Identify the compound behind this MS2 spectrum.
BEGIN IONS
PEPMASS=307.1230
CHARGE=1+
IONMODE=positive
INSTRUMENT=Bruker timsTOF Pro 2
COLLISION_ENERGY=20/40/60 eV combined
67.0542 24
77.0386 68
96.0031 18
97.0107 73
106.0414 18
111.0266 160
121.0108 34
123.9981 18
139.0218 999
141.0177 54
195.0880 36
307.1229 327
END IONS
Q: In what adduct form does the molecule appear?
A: [M+H]+
Q: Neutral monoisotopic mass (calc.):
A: 306.1150
Q: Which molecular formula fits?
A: C14H18N4O2S
Q: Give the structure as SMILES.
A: CCc1ccsc1C(=O)N1CCOC(c2nncn2C)C1
